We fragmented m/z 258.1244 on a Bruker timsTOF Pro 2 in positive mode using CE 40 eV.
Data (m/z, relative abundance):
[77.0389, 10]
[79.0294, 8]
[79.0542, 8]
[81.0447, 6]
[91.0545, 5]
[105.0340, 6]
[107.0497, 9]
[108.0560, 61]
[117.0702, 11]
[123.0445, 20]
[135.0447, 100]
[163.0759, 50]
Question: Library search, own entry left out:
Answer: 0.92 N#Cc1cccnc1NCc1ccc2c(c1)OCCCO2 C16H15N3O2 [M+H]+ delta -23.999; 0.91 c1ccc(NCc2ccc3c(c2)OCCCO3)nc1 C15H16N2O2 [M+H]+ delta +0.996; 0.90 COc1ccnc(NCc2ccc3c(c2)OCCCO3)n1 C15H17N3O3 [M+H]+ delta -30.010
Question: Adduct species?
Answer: [M+H]+
Question: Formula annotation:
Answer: C14H15N3O2
Question: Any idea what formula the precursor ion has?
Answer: C14H16N3O2+
Question: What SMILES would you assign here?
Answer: c12cc(CNc3ncccn3)ccc1OCCCO2
Question: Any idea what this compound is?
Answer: N-[(3,4-dihydro-2H-1,5-benzodioxepin-7-yl)methyl]pyrimidin-2-amine
